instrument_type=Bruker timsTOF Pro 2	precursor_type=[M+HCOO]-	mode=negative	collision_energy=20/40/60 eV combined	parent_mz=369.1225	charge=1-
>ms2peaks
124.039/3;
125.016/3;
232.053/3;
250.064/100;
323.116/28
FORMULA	C16H21ClN2O3
SMILES	CNC(=O)CC1(O)CCCN(C(=O)c2ccc(Cl)cc2C)C1
NAME	2-[1-(4-chloro-2-methylbenzoyl)-3-hydroxypiperidin-3-yl]-N-methylacetamide
